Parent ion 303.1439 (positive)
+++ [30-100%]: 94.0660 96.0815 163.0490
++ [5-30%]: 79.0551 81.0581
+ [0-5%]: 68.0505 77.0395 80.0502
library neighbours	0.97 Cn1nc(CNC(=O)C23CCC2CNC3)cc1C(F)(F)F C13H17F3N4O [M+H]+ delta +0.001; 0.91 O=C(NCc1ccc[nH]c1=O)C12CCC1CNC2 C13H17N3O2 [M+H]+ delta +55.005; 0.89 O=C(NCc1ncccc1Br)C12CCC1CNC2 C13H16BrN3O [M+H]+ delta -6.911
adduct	[M+H]+
formula	C13H17F3N4O
fragments	163.0490 C6H6F3N2+, 96.0815 C6H10N+
rdbe	6
groups	amide, secondary amine, pyrrolidine, pyrazole, trifluoromethyl
smiles	Cn1nc(C(F)(F)F)cc1CNC(=O)C12CCC1CNC2
name	rac-(1R,5R)-N-{[1-methyl-3-(trifluoromethyl)-1H-pyrazol-5-yl]methyl}-3-azabicyclo[3.2.0]heptane-1-carboxamide
instrument	Bruker timsTOF Pro 2
collision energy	40 eV
